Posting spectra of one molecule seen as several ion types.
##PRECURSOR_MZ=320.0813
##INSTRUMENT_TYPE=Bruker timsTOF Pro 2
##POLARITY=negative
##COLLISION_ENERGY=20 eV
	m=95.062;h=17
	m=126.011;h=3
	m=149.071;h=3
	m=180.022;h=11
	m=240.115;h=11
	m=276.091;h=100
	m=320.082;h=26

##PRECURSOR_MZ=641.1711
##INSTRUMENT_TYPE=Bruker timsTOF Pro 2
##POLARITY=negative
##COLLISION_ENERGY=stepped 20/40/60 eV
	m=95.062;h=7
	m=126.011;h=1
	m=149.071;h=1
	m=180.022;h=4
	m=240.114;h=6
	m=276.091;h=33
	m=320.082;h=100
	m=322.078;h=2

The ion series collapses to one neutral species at 321.0886 from 320.0813 as [M-H]-, 321.0892 from 641.1711 as [2M-H]-.
1. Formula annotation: C15H16ClN3O3
2. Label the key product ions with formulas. from the [M-H]- precursor, 276.091 C14H15ClN3O-; 240.115 C14H14N3O-; 180.022 C9H7ClNO-; 149.071 C8H9N2O-; 95.062 C5H7N2-
3. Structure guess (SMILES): Cc1cc(C)n(CCC(=O)Nc2cc(Cl)cc(C(=O)O)c2)n1
